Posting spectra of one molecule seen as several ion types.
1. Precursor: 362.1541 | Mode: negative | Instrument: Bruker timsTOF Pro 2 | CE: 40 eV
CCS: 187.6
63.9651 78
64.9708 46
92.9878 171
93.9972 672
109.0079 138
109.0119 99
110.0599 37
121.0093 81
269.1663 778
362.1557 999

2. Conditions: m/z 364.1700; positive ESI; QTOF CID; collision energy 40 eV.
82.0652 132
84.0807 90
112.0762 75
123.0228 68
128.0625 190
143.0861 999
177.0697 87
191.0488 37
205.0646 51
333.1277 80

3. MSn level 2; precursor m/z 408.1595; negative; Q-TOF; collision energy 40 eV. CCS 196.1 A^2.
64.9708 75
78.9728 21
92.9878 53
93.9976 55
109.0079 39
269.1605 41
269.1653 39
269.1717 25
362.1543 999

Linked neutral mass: 363.1614 from 362.1541 as [M-H]-; 363.1627 from 364.1700 as [M+H]+; 363.1613 from 408.1595 as [M+HCOO]-
Suggest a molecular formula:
C18H25N3O3S
Dominant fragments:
from the [M+H]+ precursor, 333.1277 C17H21N2O3S+, 143.0861 C11H11+, 128.0625 C10H8+, 84.0807 C5H10N+, 82.0652 C5H8N+
Proposed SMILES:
CNS(=O)(=O)N1CCC(C(=O)N2CC3CCC2c2ccccc23)CC1
